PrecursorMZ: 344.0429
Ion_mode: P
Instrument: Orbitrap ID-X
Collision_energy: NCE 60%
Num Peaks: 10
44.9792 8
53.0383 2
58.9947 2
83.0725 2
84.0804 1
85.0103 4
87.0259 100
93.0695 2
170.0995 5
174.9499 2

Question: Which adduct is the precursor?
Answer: [M+H]+
Question: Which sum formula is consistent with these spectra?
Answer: C13H18BrN3OS
Question: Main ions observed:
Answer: 170.0995 C9H16NS+, 87.0259 C4H7S+, 44.9792 CHS+
Question: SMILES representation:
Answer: Brc1cnc(OC2CCN(C3CCSC3)CC2)nc1
